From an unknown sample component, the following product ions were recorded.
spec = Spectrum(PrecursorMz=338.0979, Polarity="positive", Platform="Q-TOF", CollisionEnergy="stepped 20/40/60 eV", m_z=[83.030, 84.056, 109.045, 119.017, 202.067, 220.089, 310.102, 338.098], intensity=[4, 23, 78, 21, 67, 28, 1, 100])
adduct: [M+H]+
formula: C15H16FN3O3S
smiles: O=S1(=O)CCC(n2nccc2NC(=O)Cc2ccccc2F)C1
